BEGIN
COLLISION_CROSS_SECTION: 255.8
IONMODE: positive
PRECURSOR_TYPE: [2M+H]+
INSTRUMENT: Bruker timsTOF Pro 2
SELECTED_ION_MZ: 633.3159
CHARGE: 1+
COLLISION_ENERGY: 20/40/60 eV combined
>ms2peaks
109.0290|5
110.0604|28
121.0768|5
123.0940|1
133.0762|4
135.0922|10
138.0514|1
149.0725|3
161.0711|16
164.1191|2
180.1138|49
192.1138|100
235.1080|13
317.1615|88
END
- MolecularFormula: C16H20N4O3
- Proposed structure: Cc1ccoc1C(=O)NCC1CC(=O)N(C)C1c1cnn(C)c1
